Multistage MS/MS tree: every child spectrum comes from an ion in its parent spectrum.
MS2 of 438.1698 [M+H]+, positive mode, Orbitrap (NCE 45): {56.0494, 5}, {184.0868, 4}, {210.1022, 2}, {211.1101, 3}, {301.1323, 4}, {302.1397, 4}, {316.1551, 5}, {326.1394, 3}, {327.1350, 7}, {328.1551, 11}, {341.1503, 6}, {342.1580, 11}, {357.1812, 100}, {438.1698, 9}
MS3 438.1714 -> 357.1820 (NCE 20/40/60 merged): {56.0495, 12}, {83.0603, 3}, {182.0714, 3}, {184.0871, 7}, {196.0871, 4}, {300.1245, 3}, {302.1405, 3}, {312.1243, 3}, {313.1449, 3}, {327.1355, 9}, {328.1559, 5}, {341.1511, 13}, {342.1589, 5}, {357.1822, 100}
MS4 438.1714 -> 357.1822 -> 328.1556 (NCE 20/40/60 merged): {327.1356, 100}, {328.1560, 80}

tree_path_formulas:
C21H24N7O2S+ -(H3NO2S)-> C21H21N6+ -(CH3N)-> C20H18N5+
1. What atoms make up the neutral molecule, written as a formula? C21H23N7O2S
2. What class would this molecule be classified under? Amines
3. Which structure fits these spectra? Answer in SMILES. Cc1ccc(Nc2nccc(N(C)c3ccc4c(C)n(C)nc4c3)n2)cc1S(N)(=O)=O
4. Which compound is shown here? Pazopanib
